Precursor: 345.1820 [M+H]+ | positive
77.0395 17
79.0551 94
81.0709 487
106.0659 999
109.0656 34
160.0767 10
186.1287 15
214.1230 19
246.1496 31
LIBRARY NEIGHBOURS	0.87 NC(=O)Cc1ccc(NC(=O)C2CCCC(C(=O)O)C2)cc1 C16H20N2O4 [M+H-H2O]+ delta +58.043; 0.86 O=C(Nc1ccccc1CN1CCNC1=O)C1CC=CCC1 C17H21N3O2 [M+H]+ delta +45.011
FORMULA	C19H24N2O4
PRECURSOR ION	C19H25N2O4+
FRAGMENTS	246.1496 C15H20NO2+, 109.0656 C7H9O+, 106.0659 C7H8N+, 81.0709 C6H9+, 79.0551 C6H7+
GROUPS	ester; imide; methoxy; aniline nitrogen; benzene ring
SMILES	COC(=O)C1CCC(Nc2ccc(CC3CC(=O)NC3=O)cc2)CC1
INSTRUMENT	Bruker timsTOF Pro 2
COLLISION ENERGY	40 eV
CCS	185.9
